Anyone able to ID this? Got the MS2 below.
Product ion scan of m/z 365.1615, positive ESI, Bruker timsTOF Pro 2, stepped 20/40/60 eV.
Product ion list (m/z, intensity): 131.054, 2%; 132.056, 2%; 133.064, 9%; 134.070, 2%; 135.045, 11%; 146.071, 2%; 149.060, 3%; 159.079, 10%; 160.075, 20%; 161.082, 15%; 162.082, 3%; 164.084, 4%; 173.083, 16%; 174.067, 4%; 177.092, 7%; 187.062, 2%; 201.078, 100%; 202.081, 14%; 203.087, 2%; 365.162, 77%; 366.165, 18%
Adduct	[M+H]+
Precursor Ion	C20H21N4O3+
Fragments	201.078 C10H9N4O+; 177.092 C11H13O2+; 173.083 C9H9N4+; 161.082 C8H9N4+; 160.075 C10H10NO+; 159.079 C11H11O+; 135.045 C8H7O2+; 133.064 C9H9O+
Formula	C20H20N4O3
Rdbe	13
Groups	amide; benzene ring
Smiles	CC1(C)Cc2cccc(OCC(=O)Nc3ccc(-c4nnc[nH]4)cc3)c2O1
